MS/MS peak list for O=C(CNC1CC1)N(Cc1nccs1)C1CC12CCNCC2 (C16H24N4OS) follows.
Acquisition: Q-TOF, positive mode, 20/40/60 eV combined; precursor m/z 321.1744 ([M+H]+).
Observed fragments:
+++, 30-100%: 321.1750 110.0968 108.0811 98.0061 | ++, 5-30%: 303.1644 224.1228 214.1019 212.0862 207.0959 127.0332 115.0331 96.0810 81.0699 70.0653
